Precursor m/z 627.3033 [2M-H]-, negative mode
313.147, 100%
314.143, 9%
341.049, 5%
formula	C17H19FN4O
precursor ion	C34H37F2N8O2-
instrument	Bruker timsTOF Pro 2
collision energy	20 eV
ccs	247.8
